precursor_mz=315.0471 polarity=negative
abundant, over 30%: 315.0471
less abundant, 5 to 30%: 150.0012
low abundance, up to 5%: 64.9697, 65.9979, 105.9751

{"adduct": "[M-H]-", "formula": "C12H16N2O4S2", "fragments": "150.0012 C7H4NOS-; 64.9697 HO2S-", "groups": "sulfonamide, thiophene", "smiles": "CCOCCCNS(=O)(=O)c1cc(-c2ccno2)cs1", "instrument": "Orbitrap ID-X", "collision_energy": "NCE 20%"}
